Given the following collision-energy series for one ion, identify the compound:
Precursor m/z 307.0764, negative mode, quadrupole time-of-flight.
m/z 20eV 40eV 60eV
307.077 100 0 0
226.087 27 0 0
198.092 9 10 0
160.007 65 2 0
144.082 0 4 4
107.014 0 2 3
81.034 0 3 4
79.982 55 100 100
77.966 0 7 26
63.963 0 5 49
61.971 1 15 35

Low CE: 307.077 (C14H15N2O4S-) most intense. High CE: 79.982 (H2NO2S-) most intense.
1. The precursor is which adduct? [M-H]-
2. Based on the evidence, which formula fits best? C14H16N2O4S
3. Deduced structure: CCc1ccc(NC(=O)c2cc(S(N)(=O)=O)c(C)o2)cc1
4. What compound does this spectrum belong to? N-(4-ethylphenyl)-5-methyl-4-sulfamoylfuran-2-carboxamide
